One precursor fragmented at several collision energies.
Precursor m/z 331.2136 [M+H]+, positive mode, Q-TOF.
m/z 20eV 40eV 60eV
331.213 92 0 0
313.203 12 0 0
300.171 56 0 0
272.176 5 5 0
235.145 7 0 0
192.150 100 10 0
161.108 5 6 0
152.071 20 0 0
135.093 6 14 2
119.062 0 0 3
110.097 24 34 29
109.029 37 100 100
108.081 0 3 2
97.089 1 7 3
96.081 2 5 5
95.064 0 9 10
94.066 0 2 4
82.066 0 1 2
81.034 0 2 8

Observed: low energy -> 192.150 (C11H18N3+) base peak; high energy -> 109.029 (C6H5O2+) base peak.
Major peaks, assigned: 313.203 C18H25N4O+; 300.171 C17H22N3O2+; 192.150 C11H18N3+; 152.071 C8H10NO2+; 135.093 C8H11N2+; 110.097 C7H12N+; 109.029 C6H5O2+. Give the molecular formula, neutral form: C18H26N4O2. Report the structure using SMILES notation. Cc1cc(C(=O)N(C)CC2CCCN(C)C2c2ccnn2C)co1.
